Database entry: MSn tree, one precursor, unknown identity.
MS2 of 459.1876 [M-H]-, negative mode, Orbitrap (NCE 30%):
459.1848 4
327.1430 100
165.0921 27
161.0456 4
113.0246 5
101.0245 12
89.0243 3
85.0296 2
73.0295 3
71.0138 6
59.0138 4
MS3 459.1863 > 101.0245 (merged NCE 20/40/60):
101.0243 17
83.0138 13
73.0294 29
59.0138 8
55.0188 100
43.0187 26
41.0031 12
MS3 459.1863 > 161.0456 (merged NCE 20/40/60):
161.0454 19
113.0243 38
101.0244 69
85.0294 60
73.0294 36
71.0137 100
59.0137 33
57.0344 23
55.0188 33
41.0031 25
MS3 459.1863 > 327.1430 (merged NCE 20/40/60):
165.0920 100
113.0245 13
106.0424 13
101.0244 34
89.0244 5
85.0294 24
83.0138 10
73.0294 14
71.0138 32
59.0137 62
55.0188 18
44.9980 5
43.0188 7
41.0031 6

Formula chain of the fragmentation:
C21H31O11- -(C17H26O8)-> C4H5O3-
C21H31O11- -(C15H22O6)-> C6H9O5-
C21H31O11- -(C5H8O4)-> C16H23O7-
What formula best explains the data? C21H32O11. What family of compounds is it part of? Fatty Acyls / Fatty acyl glycosides. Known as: 6''-Arabinosylrhododendrin. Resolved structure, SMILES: CC(CCc1ccc(O)cc1)OC1OC(COC2OC(CO)C(O)C2O)C(O)C(O)C1O.
